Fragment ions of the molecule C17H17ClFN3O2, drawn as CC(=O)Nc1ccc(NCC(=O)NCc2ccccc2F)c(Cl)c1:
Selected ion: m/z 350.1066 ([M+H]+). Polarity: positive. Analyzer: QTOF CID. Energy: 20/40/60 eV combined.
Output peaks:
92.0497(5) "C6H6N+"
93.0577(7)
109.0451(39) "C7H6F+"
119.0606(7) "C7H7N2+"
120.0680(4) "C7H8N2+"
126.0716(16) "C7H9FN+"
127.0190(5)
142.0296(5)
155.0377(43)
156.0215(9) "C7H7ClNO+"
197.0484(100)
305.0857(5)
350.1077(7) "C17H18ClFN3O2+"
Ion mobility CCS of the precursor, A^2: 187.6
